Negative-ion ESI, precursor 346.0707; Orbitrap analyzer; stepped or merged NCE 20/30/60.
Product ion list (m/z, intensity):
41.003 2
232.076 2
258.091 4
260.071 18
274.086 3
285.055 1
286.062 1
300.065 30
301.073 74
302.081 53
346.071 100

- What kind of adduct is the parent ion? [M-H]-
- Which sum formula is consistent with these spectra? C20H13NO5
- What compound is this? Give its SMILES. Nc1ccc2c(c1)C1(OC2=O)c2ccc(O)cc2Oc2cc(O)ccc21
- Can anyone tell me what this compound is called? 6-Aminofluorescein
